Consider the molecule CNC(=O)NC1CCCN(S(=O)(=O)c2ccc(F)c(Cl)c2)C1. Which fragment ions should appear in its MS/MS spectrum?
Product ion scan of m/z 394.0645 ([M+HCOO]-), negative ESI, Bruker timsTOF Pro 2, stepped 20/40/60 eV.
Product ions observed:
{"ms2": [[128.9906, 15], [192.9529, 34], [207.9652, 9], [291.0371, 61], [317.0161, 5], [346.0598, 4], [348.0580, 100], [394.0649, 29]]}
CCS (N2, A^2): 177.9
